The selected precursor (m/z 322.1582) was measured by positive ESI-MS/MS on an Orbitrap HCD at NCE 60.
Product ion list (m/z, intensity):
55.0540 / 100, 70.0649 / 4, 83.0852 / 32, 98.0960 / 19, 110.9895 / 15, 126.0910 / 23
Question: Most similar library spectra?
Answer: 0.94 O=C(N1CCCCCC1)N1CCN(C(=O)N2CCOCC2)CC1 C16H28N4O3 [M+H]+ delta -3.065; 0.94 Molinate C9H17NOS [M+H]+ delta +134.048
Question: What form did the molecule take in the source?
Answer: [M+H]+
Question: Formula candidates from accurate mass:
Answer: C16H23N3O2S (-0.5 ppm), C15H25ClFNO3 (+0.7 ppm), C10H22F3N3O5 (-0.7 ppm), C17H24NO3P (+4.8 ppm); 16 CHNOPSFCl formulas within 5 ppm
Question: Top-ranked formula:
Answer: C16H23N3O2S
Question: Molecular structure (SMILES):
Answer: O=C(c1cccs1)N1CCN(C(=O)N2CCCCCC2)CC1
